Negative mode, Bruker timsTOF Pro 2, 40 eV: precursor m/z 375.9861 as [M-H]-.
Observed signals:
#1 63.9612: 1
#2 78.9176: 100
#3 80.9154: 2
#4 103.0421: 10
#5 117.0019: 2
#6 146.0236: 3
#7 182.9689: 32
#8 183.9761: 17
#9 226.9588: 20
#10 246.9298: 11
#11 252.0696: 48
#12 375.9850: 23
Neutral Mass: 376.9933
Precursor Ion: C13H15BrNO5S-
Diagnostic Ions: 78.9176 = bromide
Formula: C13H16BrNO5S
Rdbe: 6
Groups: carboxylic acid; aniline nitrogen; sulfonamide; benzene ring; aryl bromide
Smiles: Cc1c(Br)cc(NS(=O)(=O)CC2CCCO2)cc1C(=O)O
